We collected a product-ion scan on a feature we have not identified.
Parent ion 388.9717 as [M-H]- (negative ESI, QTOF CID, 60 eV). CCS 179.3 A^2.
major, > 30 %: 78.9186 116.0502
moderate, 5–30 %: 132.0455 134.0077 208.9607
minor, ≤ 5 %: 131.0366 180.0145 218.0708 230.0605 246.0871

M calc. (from [M-H]-): 388.9717 + 1.0073 = 389.9790 Da
The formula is C15H11BrN4O2S (+0.9 ppm, RDBE 12).
What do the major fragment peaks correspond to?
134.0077 C7H4NS-, loss of C8H6BrN3O2
116.0502 C8H6N-, loss of C7H4BrN3O2S
78.9186 Br-, loss of C15H10N4O2S; bromide
These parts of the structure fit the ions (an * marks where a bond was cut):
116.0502 *c1ccc(C#N)cc1C
Which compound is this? N-(5-bromo-1H-1,3-benzodiazol-2-yl)-4-cyano-2-methylbenzene-1-sulfonamide, C15H11BrN4O2S, SMILES Cc1cc(C#N)ccc1S(=O)(=O)Nc1nc2cc(Br)ccc2[nH]1.
